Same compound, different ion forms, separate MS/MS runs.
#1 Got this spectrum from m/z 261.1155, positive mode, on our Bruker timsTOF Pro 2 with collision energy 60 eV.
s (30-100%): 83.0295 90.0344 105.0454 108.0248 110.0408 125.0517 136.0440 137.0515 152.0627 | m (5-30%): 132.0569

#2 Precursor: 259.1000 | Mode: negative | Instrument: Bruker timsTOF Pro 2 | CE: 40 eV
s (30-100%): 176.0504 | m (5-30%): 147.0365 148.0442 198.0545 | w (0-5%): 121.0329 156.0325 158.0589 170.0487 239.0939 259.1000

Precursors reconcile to 260.1082 from 261.1155 as [M+H]+; 260.1073 from 259.1000 as [M-H]-.
{"formula": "C13H13FN4O", "fragments": "from the [M+H]+ precursor, 110.0408 C6H5FN+; 108.0248 C6H3FN+", "smiles": "O=C(CC1CC1)Nc1ccc(-c2nc[nH]n2)cc1F"}
